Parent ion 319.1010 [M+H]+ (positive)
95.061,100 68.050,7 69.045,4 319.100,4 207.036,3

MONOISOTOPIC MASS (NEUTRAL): 318.0928
Formula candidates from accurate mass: C10H10N10O3 (0.0 ppm), C12H13F3N4O3 (-0.8 ppm), C15H12F2N4O2 (+2.8 ppm), C12H25Cl2O3P (+5.9 ppm); 67 CHNOPSFCl formulas within 10 ppm
Which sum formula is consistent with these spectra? C15H12F2N4O2
double_bond_equivalents: 11
Which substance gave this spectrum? 2-(1H-pyrazol-4-yl)ethyl 3-(2,6-difluorophenyl)-1H-pyrazole-4-carboxylate
Q: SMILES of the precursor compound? O=C(OCCc1cn[nH]c1)c1c[nH]nc1-c1c(F)cccc1F
MS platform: Bruker timsTOF Pro 2
Which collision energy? stepped 20/40/60 eV
CCS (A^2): 167.7
